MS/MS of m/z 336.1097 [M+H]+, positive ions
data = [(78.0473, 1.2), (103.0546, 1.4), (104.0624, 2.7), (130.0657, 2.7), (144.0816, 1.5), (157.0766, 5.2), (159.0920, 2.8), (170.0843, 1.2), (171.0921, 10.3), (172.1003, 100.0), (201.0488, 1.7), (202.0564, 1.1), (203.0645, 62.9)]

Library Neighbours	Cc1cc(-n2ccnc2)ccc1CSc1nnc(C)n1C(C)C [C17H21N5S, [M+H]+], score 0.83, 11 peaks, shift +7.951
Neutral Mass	335.1016
Candidate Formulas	C15H15F2N5S (+2.4 ppm), C14H20ClF2N3S (-3.1 ppm), C9H20ClF2N5O2S (+8.9 ppm), C8H20F2N5O3PS (+9.5 ppm); 70 CHNOPSFCl formulas within 10 ppm
Formula	C15H15F2N5S
Groups	thioether, benzene ring, imidazole
Name	3-(difluoromethyl)-5-({[4-(1H-imidazol-1-yl)-2-methylphenyl]methyl}sulfanyl)-4-methyl-4H-1,2,4-triazole
Smiles	Cc1cc(-n2ccnc2)ccc1CSc1nnc(C(F)F)n1C
Instrument	Bruker timsTOF Pro 2
Collision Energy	40 eV
Ccs	176.2
